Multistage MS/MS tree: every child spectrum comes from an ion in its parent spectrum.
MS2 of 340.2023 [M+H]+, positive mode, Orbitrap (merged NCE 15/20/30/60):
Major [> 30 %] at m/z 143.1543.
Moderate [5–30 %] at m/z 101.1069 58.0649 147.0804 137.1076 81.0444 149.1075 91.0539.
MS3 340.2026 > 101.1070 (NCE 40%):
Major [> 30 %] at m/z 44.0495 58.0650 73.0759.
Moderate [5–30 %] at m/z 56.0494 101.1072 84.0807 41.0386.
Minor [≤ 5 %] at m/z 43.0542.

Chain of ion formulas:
C17H27FN3O3+ -(C12H14FNO3)-> C5H13N2+
Q: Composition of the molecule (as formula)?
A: C17H26FN3O3
Q: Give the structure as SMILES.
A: N1(C(=O)Nc2cc(OC)c(OC)cc2F)CCCN(C(C)C)CC1
